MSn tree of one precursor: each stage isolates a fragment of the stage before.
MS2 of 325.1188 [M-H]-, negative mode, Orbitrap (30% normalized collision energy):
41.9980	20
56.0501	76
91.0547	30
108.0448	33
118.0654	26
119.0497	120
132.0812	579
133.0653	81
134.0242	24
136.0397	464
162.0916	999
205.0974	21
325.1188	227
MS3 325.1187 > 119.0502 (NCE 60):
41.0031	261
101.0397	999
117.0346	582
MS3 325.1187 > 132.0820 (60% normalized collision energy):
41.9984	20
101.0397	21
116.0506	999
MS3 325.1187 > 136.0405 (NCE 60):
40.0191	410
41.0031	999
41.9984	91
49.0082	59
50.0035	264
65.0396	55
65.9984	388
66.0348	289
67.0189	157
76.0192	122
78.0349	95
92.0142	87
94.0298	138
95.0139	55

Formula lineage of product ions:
C18H17N2O4- -(C10H10N2O3)-> C8H7O-
C18H17N2O4- -(C9H7NO4)-> C9H10N-
C18H17N2O4- -(C11H11NO2)-> C7H6NO2-
- State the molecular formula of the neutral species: C18H18N2O4
- Compound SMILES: O=C(Nc1ccc2c(c1)OCO2)N1CCOC(c2ccccc2)C1
